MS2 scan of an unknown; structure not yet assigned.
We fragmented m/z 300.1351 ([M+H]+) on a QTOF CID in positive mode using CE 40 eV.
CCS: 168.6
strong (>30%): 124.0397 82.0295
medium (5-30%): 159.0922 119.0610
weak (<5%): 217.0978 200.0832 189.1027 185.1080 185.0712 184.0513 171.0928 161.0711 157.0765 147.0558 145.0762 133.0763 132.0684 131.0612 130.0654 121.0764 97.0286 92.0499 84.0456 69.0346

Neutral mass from [M+H]+: 300.1351 - 1.0073 = 299.1278 Da.
Formula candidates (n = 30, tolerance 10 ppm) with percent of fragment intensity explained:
C16H17N3O3 +2.8 ppm, 100%
C10H18N7O2P +6.2 ppm, 99%
C9H14FN9O2 +7.9 ppm, 100%
Parsimony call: C16H17N3O3 (+2.8 ppm, RDBE 10) beats C9H14FN9O2, which covers the fragments equally but needs more heteroatom kinds.
Fragment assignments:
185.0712 C11H9N2O+, loss of C5H9NO2
161.0711 C9H9N2O+, loss of C7H9NO2
159.0922 C10H11N2+, loss of C6H7NO3
133.0763 C8H9N2+, loss of C8H9NO3
124.0397 C6H6NO2+, loss of C10H12N2O
119.0610 C7H7N2+, loss of C9H11NO3
92.0499 C6H6N+, loss of C10H12N2O3
82.0295 C4H4NO+, loss of C12H14N2O2
Candidate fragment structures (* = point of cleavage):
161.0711 *C1CN(*)c2ccccc2NC1=O
124.0397 *C(=O)c1c(C)noc1C
92.0499 *Nc1ccccc1*
Annotated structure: 5-(3,5-dimethyl-1,2-oxazole-4-carbonyl)-3-methyl-2,3,4,5-tetrahydro-1H-1,5-benzodiazepin-2-one (C16H17N3O3), Cc1noc(C)c1C(=O)N1CC(C)C(=O)Nc2ccccc21
